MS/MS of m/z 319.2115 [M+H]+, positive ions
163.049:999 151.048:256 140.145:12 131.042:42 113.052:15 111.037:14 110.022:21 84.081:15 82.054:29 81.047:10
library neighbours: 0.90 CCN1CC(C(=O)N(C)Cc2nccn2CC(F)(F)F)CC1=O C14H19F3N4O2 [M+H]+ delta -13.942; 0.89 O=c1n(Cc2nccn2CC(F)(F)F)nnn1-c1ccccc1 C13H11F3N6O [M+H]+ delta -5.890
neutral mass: 318.2031
formula: C15H25F3N4
fragments: 163.049 C6H6F3N2+; 151.048 C5H6F3N2+; 131.042 C5H5F2N2+
smiles: c1cnc(CNC2CC(C)(C)NC(C)(C)C2)n1CC(F)(F)F
instrument: Bruker timsTOF Pro 2
collision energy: 60 eV
ccs: 167.3
